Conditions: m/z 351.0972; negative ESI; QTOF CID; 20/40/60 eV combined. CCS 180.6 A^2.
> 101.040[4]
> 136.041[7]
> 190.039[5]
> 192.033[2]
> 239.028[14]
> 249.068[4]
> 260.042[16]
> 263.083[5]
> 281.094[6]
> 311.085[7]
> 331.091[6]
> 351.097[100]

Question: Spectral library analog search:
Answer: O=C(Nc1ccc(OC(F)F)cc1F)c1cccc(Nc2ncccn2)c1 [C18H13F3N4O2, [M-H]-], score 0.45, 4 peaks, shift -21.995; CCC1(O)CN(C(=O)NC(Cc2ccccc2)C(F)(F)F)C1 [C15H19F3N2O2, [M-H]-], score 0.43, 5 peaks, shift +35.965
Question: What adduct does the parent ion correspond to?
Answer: [M-H]-
Question: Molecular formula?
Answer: C17H15F3N2O3
Question: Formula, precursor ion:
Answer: C17H14F3N2O3-
Question: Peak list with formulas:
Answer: 311.085 C17H12FN2O3-; 260.042 C10H7F3N2O3-; 239.028 C10H5F2N2O3-
Question: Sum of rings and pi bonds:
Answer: 10
Question: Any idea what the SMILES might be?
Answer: COC(=O)c1cc(C(=O)NC(Cc2ccccc2)C(F)(F)F)ccn1
